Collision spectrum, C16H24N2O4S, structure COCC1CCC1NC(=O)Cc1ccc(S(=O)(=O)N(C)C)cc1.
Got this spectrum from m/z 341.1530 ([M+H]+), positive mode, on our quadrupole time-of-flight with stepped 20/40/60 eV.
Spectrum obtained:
134.097 (100, C9H12N+), 309.127 (83, C15H21N2O3S+), 84.081 (75, C5H10N+), 67.055 (12, C5H7+), 243.080 (7, C10H15N2O3S+), 91.055 (4, C7H7+), 198.059 (4, C9H12NO2S+), 118.066 (4, C8H8N+), 341.154 (4, C16H25N2O4S+), 89.039 (3, C7H5+), 198.022 (3, C8H8NO3S+), 119.073 (3, C8H9N+)
CCS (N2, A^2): 183.6
